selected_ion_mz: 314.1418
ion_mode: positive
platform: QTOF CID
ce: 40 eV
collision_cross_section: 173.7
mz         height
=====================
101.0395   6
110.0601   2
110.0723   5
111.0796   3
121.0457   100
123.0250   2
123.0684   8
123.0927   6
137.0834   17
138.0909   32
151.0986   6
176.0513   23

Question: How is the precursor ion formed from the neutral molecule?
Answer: [M+H]+
Question: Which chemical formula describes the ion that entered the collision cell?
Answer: C16H17FN5O+
Question: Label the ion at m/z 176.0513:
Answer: C10H7FNO+
Question: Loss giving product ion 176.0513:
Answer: C6H10N4
Question: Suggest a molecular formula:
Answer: C16H16FN5O
Question: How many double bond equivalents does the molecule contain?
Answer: 11
Question: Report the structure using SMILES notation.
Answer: Cc1nnc2n1CCN(Cc1ncc(-c3ccc(F)cc3)o1)C2
